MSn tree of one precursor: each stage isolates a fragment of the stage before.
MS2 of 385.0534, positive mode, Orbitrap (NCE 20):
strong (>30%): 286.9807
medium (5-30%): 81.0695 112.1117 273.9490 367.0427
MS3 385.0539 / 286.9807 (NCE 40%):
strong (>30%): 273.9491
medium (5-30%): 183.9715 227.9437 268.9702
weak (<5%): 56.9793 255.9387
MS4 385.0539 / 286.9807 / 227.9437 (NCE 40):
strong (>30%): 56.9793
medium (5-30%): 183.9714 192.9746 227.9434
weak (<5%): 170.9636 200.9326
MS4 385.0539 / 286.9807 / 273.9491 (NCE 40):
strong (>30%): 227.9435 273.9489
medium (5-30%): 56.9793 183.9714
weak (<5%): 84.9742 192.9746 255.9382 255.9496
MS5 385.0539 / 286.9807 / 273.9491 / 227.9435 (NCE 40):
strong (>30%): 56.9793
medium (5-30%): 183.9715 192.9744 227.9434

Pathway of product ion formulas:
C17H19Cl2N2O2S+, minus C6H10O gives C11H9Cl2N2OS+, minus C2H5NO gives C9H4Cl2NS+
Give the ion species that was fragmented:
[M+H]+
From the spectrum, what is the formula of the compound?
C17H18Cl2N2O2S
Resolved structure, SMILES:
O=C(c1csc(-c2ccc(Cl)cc2Cl)n1)N(C)CC1(O)CCCC1
